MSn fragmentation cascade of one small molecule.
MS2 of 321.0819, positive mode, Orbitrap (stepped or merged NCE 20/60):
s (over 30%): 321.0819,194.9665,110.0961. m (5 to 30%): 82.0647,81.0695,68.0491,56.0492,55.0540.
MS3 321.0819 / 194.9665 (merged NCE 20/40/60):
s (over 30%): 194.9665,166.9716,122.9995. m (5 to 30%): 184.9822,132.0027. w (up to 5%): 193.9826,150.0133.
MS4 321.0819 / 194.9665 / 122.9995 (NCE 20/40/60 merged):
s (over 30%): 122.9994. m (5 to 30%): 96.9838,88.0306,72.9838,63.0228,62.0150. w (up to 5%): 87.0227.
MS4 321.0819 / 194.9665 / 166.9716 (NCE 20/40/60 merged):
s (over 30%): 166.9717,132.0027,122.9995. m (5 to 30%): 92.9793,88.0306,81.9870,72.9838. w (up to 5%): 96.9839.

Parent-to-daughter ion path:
C16H18ClN2OS+, minus C7H14N2 gives C9H4ClOS+, minus CO gives C8H4ClS+
adduct	[M+H]+
formula	C16H17ClN2OS
smiles	O=C(NC1CN2CCC1CC2)c1cc2cccc(Cl)c2s1
name	Encenicline
